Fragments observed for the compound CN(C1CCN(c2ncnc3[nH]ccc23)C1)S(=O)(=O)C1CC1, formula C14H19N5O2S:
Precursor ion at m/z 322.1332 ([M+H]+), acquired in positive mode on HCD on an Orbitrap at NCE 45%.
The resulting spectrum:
147.066(100.0%)|187.098(82.3%)|148.074(73.6%)|322.133(50.7%)|202.109(22.3%)|70.065(16.7%)|159.066(15.3%)|84.081(9.7%)|188.106(9.4%)|174.090(9.3%)|216.125(8.4%)|170.071(8.2%)|160.074(8.1%)|173.082(7.0%)|190.121(6.7%)|120.055(6.6%)
